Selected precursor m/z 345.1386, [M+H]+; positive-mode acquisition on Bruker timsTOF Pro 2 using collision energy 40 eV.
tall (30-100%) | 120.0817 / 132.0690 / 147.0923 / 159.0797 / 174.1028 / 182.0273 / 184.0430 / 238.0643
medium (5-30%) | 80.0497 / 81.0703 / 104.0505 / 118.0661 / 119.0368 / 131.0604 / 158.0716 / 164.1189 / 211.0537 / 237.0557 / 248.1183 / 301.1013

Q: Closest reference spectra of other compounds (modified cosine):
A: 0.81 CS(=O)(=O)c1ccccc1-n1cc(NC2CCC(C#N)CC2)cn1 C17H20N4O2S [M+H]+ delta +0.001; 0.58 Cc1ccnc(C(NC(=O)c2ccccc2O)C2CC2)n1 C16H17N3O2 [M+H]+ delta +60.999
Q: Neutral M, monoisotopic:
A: 344.1307
Q: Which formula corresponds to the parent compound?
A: C17H20N4O2S
Q: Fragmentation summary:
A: 238.0643 C10H12N3O2S+, 147.0923 C9H11N2+, 132.0690 C8H8N2+
Q: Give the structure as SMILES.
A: CS(=O)(=O)c1ccccc1-n1cc(NC2CCCC(C#N)C2)cn1
Q: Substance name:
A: 3-{[1-(2-methanesulfonylphenyl)-1H-pyrazol-4-yl]amino}cyclohexane-1-carbonitrile
